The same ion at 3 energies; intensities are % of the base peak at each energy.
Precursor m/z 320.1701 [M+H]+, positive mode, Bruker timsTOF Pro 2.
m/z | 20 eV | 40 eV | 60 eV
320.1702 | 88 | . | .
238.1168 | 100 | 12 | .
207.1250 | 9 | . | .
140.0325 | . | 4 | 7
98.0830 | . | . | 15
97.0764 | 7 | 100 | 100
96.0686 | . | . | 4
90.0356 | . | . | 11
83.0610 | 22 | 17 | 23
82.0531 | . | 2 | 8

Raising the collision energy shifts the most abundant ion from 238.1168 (C9H15F3N3O+) to 97.0764 (C5H9N2+).
Can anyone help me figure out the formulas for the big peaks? 238.1168 C9H15F3N3O+; 97.0764 C5H9N2+; 83.0610 C4H7N2+
Which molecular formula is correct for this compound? C13H20F3N5O
Which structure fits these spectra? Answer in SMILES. CN(CC(F)(F)F)C(=O)N1CCN(C)C(c2nccn2C)C1
Substance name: N,4-dimethyl-3-(1-methyl-1H-imidazol-2-yl)-N-(2,2,2-trifluoroethyl)piperazine-1-carboxamide
